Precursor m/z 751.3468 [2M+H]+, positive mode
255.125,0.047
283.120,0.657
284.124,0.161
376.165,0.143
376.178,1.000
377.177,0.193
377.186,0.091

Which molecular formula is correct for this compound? C21H21N5O2
Peak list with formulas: 376.178 C21H22N5O2+; 283.120 C15H15N4O2+; 255.125 C14H15N4O+
Proposed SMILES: O=C(Nc1ccccc1)C1CCCN1C(=O)c1ccc(Cn2cncn2)cc1
Annotated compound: N-phenyl-1-{4-[(1H-1,2,4-triazol-1-yl)methyl]benzoyl}pyrrolidine-2-carboxamide
MS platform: Bruker timsTOF Pro 2
Energy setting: 20 eV
CCS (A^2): 262.7
